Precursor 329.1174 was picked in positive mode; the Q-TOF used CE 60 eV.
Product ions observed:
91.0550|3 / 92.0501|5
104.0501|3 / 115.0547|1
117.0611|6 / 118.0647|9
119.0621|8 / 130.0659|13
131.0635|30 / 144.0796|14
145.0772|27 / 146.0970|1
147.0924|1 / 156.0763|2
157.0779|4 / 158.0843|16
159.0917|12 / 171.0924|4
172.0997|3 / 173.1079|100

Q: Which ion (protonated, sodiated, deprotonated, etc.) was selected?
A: [M+H]+
Q: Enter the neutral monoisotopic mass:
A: 328.1091
Q: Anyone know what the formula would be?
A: C17H17ClN4O
Q: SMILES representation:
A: Cc1ncc(Cl)c(C(=O)N2CCN(C3CC3)c3ccccc32)n1
